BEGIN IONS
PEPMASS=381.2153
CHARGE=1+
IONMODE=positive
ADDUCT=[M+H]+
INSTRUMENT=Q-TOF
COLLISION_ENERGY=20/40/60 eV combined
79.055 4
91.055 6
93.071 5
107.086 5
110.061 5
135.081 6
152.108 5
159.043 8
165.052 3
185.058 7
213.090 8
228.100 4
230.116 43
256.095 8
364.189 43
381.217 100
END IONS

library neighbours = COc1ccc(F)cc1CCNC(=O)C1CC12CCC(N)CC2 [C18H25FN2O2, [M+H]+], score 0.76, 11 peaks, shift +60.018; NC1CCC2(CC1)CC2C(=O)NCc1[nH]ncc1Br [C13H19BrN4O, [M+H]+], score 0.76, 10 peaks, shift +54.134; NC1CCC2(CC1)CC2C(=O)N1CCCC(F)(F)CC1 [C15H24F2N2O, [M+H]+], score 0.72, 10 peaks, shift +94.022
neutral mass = 380.2075
formula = C21H27F3N2O
groups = amide; primary amine; benzene ring; piperidine; trifluoromethyl
smiles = NC1CCC2(CC1)CC2C(=O)N1CCC(c2ccc(C(F)(F)F)cc2)CC1
name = 1-{4-[4-(trifluoromethyl)phenyl]piperidine-1-carbonyl}spiro[2.5]octan-6-amine
